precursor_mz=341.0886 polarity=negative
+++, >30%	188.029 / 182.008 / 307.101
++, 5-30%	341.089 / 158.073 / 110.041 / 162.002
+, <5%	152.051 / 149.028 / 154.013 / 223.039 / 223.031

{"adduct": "[M-H]-", "formula": "C17H15FN4OS", "fragments": "188.029 C9H6N3S-, 182.008 C8H5FNOS-, 110.041 C6H5FN-", "groups": "amide, thioether, benzene ring, pyrimidine, aryl fluoride", "smiles": "Nc1nc(CSCC(=O)Nc2cccc(F)c2)nc2ccccc12", "name": "2-{[(4-aminoquinazolin-2-yl)methyl]sulfanyl}-N-(3-fluorophenyl)acetamide", "instrument": "Bruker timsTOF Pro 2", "collision_energy": "20 eV", "ccs": "177.5"}
